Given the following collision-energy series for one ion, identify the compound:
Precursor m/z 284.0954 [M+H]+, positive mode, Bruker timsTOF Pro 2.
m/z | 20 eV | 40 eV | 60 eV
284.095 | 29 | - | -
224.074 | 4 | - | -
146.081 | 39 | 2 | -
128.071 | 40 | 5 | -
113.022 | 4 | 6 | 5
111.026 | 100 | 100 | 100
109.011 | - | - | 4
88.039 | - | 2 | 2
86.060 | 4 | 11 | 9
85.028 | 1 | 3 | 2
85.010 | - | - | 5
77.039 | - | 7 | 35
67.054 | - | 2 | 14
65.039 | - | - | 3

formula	C13H17NO4S
smiles	CC(C(=O)N1CCOC(CC(=O)O)C1)c1cccs1
name	2-{4-[2-(thiophen-2-yl)propanoyl]morpholin-2-yl}acetic acid
